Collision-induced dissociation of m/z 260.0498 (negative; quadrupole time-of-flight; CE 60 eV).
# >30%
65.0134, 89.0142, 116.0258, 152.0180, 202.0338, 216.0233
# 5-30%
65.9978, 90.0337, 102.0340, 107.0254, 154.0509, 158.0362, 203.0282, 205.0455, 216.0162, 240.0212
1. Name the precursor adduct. [M-H]-
2. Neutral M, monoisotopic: 261.0572
3. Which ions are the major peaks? 216.0233 C10H6N3OS-, 65.9978 C3NO-
4. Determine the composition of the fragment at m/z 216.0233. C10H6N3OS-
5. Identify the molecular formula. C12H11N3O2S
6. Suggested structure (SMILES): Cc1sc2nc(Cc3ccon3)[nH]c(=O)c2c1C
7. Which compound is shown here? 5,6-dimethyl-2-[(1,2-oxazol-3-yl)methyl]-3H,4H-thieno[2,3-d]pyrimidin-4-one
